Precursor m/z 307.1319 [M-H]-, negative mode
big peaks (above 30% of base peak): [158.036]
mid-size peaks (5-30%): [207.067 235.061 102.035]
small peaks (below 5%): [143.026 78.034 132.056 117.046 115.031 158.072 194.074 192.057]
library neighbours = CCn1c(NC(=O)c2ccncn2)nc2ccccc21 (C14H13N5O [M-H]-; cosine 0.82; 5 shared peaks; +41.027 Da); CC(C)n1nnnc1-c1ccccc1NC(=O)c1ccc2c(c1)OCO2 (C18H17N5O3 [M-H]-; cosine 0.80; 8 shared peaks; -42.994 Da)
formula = C16H16N6O
precursor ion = C16H15N6O-
fragments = 102.035 C7H4N-, 78.034 C5H4N-
rdbe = 12
smiles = CC(C)n1nnnc1-c1ccccc1NC(=O)c1ccncc1
name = N-{2-[1-(propan-2-yl)-1H-1,2,3,4-tetrazol-5-yl]phenyl}pyridine-4-carboxamide
instrument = Bruker timsTOF Pro 2
collision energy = 60 eV
ccs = 169.3
